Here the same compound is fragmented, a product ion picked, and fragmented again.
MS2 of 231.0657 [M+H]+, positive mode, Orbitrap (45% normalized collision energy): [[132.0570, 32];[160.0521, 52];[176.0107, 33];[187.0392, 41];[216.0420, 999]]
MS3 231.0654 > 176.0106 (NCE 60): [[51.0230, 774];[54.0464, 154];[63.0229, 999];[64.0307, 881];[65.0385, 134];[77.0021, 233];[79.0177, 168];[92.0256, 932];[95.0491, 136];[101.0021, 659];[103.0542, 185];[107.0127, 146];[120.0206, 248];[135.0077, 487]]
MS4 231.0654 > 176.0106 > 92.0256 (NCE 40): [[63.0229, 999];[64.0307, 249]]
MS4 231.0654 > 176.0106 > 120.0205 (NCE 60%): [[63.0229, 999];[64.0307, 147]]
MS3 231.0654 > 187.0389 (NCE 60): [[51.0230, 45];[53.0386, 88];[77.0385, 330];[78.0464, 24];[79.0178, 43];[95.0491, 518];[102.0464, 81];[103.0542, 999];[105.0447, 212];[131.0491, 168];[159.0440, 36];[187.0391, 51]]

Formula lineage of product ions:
C13H11O4+ -(C2H4O)-> C11H7O3+
- What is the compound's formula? C13H10O4
- So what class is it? 1-benzopyrans
- Structural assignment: COc1c2ccoc2cc2oc(C)cc(=O)c12
- Annotated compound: Visnagin
